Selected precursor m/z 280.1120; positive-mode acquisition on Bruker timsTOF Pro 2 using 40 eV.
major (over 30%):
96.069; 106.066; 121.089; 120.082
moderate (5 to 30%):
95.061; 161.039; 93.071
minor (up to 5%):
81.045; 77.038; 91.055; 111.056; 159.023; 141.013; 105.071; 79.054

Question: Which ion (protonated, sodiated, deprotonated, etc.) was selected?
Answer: [M+H]+
Question: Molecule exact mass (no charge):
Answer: 279.1041
Question: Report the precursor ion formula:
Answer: C13H18N3O2S+
Question: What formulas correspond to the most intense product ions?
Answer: 121.089 C8H11N+, 120.082 C8H10N+, 106.066 C7H8N+, 96.069 C5H8N2+, 95.061 C5H7N2+, 93.071 C7H9+, 81.045 C4H5N2+, 77.038 C6H5+
Question: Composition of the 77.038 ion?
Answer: C6H5+
Question: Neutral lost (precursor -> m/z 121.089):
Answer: C5H7N2O2S
Question: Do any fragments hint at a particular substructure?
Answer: 77.038 = phenyl
Question: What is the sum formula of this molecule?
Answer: C13H17N3O2S
Question: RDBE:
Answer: 7
Question: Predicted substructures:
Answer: aniline nitrogen, sulfonamide, benzene ring, pyrazole
Question: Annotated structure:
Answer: Cc1cc(NS(=O)(=O)c2c(C)n[nH]c2C)ccc1C
